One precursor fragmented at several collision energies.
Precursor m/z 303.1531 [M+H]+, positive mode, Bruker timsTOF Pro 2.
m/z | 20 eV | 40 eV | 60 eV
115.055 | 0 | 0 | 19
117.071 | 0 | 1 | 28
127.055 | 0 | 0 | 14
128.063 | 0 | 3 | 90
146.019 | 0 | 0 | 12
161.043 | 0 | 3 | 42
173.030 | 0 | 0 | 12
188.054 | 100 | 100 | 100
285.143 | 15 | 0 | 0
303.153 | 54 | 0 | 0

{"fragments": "285.143 C17H21N2S+, 188.054 C11H10NS+, 173.030 C10H7NS+, 128.063 C10H8+, 127.055 C10H7+, 117.071 C9H9+, 115.055 C9H7+", "formula": "C17H22N2OS", "smiles": "Cc1ncsc1-c1ccc(CN2CCCC(C)(O)C2)cc1"}
